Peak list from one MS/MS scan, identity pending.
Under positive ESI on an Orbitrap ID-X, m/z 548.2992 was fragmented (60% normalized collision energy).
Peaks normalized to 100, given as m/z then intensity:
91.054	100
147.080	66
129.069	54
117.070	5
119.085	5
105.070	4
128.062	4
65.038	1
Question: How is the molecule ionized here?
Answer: [M+NH4]+
Question: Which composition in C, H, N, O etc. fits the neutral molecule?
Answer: C33H38O6
Question: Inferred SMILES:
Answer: O=C(CCCc1ccccc1)OCC(COC(=O)CCCc1ccccc1)OC(=O)CCCc1ccccc1
Question: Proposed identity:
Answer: Glycerol phenylbutyrate
